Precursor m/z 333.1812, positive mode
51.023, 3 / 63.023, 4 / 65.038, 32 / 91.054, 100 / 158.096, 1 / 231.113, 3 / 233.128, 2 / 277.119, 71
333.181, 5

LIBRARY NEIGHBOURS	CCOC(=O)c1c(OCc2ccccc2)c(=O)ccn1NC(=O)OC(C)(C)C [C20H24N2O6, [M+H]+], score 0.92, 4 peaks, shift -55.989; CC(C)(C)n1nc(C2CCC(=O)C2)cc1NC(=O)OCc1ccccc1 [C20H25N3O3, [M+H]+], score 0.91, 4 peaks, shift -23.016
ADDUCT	[M+H]+
NEUTRAL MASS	332.1736
FORMULA	C18H24N2O4
FRAGMENTS	277.119 C14H17N2O4+; 231.113 C13H15N2O2+; 91.054 C7H7+; 65.038 C5H5+; 63.023 C5H3+
DIAGNOSTIC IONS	91.054 = benzyl/tropylium
SMILES	CC(C)(C)OC(=O)N1CC2CC1C(C(=O)O)N2Cc1ccccc1
INSTRUMENT	Orbitrap ID-X, MSn scans merged into one pseudo-MS2
COLLISION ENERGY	NCE 20/30/40/60 merged
